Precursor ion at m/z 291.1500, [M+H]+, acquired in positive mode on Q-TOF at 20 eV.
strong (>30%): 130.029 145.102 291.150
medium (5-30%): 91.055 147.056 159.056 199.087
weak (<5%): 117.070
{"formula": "C19H18N2O", "smiles": "N#Cc1ccc(C(=O)N2CCCC2Cc2ccccc2)cc1"}
